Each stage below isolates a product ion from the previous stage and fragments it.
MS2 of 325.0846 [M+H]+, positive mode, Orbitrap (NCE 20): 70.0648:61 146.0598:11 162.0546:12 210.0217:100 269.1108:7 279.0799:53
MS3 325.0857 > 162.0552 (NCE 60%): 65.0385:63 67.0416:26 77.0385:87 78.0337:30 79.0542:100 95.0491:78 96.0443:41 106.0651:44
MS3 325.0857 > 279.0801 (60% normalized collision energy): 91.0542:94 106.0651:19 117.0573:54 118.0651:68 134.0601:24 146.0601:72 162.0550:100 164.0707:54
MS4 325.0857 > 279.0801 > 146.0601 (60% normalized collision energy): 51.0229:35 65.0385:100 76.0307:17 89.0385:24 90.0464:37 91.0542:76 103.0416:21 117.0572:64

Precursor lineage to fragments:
C14H17N2O5S+ -(CH2O2)-> C13H15N2O3S+ -(C4H7NO2S)-> C9H8NO+
FORMULA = C14H16N2O5S
SMILES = CN1C(=O)Cc2cc(S(=O)(=O)N3CCCC3C(=O)O)ccc21
